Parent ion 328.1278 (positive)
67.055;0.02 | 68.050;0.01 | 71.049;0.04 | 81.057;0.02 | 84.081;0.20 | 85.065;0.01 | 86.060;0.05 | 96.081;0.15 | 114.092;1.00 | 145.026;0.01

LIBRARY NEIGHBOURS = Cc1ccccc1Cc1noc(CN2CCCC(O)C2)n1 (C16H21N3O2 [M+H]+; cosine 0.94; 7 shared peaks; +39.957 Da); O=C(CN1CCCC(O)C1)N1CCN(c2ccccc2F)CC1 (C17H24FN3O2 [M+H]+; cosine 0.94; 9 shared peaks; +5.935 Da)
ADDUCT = [M+H]+
FORMULA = C15H16F3N3O2
FRAGMENTS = 114.092 C6H12NO+; 96.081 C6H10N+; 86.060 C4H8NO+; 84.081 C5H10N+; 71.049 C4H7O+
SMILES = o1nc(-c2ccc(C(F)(F)F)cc2)nc1CN1CCCC(O)C1
INSTRUMENT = Bruker timsTOF Pro 2
COLLISION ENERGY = 60 eV
CCS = 179.8
